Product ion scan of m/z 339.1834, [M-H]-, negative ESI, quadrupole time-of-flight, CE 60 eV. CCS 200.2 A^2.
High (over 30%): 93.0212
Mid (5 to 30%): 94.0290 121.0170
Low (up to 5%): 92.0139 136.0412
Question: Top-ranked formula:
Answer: C19H24N4O2
Question: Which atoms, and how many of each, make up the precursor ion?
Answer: C19H23N4O2-
Question: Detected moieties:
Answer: amide; tertiary amine; benzene ring; pyridine; piperazine
Question: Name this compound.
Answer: 2-hydroxy-N-[2-(4-methylpiperazin-1-yl)-1-phenylethyl]pyridine-3-carboxamide
Question: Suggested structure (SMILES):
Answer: CN1CCN(CC(NC(=O)c2cccnc2O)c2ccccc2)CC1
